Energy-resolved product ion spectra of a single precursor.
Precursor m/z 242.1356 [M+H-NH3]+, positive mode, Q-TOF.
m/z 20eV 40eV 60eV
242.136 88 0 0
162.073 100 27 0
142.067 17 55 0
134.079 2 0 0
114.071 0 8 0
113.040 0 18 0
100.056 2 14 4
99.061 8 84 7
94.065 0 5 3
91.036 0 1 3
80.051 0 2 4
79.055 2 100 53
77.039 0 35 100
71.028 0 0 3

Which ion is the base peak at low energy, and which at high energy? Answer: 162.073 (C7H10F2NO+) and 77.039 (C6H5+), respectively.
1. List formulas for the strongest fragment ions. 162.073 C7H10F2NO+; 142.067 C7H9FNO+; 100.056 C5H7FN+; 99.061 C6H8F+; 79.055 C6H7+; 77.039 C6H5+
2. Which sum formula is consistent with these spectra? C13H20F2N2O
3. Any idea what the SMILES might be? NC1CC(C(=O)N2CCCC(F)(F)CC2)C2CC12
